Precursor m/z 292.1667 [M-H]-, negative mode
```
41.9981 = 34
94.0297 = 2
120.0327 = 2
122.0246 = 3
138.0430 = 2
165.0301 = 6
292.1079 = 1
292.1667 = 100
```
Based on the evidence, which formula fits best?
C15H23N3O3
Report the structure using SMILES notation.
C1C(C)CCCC(C)N1C(=O)Cc1c(C)[nH]c(=O)[nH]c1=O
Instrument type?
Orbitrap ID-X, MSn scans merged into one pseudo-MS2
Energy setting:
stepped or merged NCE 20/40/45/60
